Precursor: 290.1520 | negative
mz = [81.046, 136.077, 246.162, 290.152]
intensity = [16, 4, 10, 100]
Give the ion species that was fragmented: [M-H]-
Elemental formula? C15H21N3O3
Which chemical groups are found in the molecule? carboxylic acid, amide, piperidine, pyrazole
Can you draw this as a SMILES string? CCn1nc(C)cc1C(=O)N1CCC2(CC1)CC2C(=O)O
Instrument: Orbitrap ID-X
Energy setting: NCE 20%
